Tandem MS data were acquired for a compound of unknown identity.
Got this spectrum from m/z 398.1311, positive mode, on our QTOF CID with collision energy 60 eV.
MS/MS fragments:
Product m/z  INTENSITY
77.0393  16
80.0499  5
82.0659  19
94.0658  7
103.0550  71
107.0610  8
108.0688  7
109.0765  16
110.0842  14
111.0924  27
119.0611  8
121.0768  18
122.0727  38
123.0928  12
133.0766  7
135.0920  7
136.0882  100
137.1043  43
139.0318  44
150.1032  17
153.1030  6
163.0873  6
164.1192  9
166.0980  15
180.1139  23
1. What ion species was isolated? [M+H]+
2. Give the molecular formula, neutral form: C18H24ClN3O3S
3. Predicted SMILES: Cc1nn(C)c(C)c1C1COCCN1S(=O)(=O)CCc1ccccc1Cl
